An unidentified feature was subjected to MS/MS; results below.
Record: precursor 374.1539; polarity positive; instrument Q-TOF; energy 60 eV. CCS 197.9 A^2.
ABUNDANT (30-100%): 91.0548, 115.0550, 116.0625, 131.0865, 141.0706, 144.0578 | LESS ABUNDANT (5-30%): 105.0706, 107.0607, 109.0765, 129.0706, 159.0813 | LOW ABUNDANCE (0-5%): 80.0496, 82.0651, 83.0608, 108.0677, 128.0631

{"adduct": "[M+H]+", "neutral_mass": "373.1460", "fragments": "144.0578 C5H10N3S+; 141.0706 C11H9+; 131.0865 C10H11+; 115.0550 C9H7+; 91.0548 C7H7+", "diagnostic_ions": "91.0548 = benzyl/tropylium", "formula": "C19H23N3O3S", "groups": "amide; benzene ring; pyrazole", "smiles": "c1ccc(C2CC2C(=O)N2CCS(=O)(=O)CC2c2cnn(C)c2)c(C)c1"}
